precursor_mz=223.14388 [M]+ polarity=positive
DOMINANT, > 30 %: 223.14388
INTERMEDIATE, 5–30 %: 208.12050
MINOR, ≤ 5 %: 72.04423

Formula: C12H19N2O2+
Precursor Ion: C12H19N2O2+
Fragments: 208.12050 C11H16N2O2+
Neutral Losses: CH3 (a methyl radical) to 208.12050
Class: Benzene and substituted derivatives / Phenoxy compounds
Smiles: CN(C)C(=O)Oc1cccc([N+](C)(C)C)c1
Name: Neostigmine
Instrument: Orbitrap ID-X
Collision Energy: NCE 20
